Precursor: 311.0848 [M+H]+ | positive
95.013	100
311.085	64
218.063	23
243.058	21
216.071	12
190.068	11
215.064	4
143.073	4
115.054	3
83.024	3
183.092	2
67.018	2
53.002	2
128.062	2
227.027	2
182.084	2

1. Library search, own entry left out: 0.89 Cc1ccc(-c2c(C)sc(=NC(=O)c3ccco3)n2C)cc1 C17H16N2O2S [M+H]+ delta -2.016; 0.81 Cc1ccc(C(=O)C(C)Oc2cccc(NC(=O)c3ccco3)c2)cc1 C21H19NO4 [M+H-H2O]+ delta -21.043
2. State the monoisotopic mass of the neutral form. 310.0776
3. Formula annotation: C17H14N2O2S
4. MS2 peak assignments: 243.058 C13H11N2OS+; 216.071 C12H12N2S+; 95.013 C5H3O2+
5. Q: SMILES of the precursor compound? Cn1c2c(sc1=NC(=O)c1ccco1)CCc1ccccc1-2
6. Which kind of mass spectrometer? Orbitrap ID-X, MSn scans merged into one pseudo-MS2
7. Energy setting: stepped or merged NCE 20/40/45/60
